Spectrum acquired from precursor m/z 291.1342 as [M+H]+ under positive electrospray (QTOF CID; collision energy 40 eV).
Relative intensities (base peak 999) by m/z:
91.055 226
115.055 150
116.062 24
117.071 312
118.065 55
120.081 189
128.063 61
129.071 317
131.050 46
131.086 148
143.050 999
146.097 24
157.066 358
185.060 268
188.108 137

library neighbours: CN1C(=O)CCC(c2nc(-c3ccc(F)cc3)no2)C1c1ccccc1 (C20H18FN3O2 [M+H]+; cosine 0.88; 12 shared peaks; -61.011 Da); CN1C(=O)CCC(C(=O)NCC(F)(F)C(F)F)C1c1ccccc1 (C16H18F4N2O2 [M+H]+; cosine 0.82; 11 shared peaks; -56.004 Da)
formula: C15H18N2O4
diagnostic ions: 91.055 = benzyl/tropylium
groups: carboxylic acid, amide, lactam, benzene ring
smiles: CN1C(=O)CCC(C(=O)NCC(=O)O)C1c1ccccc1
